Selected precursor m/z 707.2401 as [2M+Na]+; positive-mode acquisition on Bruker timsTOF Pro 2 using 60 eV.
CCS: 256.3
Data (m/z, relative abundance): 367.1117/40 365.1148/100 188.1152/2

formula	C18H19ClN4O
name	6-chloro-3-{2-[(4-methyl-1H-pyrazol-1-yl)methyl]pyrrolidine-1-carbonyl}-1H-indole
smiles	c1(C(=O)N2CCCC2Cn2cc(C)cn2)c[nH]c2cc(Cl)ccc12
